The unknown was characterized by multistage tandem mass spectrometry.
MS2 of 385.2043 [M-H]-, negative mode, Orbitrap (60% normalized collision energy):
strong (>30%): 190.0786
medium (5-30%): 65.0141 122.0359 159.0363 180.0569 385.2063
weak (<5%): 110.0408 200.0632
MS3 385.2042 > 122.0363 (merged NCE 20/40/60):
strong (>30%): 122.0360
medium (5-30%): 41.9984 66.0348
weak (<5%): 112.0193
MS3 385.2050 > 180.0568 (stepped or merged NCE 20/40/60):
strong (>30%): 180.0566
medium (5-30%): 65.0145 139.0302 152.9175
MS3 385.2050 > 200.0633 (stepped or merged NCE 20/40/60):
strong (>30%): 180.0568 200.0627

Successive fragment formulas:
C21H26FN4O2- -(C16H22FNO)-> C5H4N3O-
C21H26FN4O2- -(C10H20FNO2)-> C11H6N3-
C21H26FN4O2- -(C10H19NO2)-> C11H7FN3-
- Which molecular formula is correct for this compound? C21H27FN4O2
- Tentative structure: Cc1cc(NC(=O)CNC2CCCC23CCOCC3)n(-c2ccc(F)cc2)n1
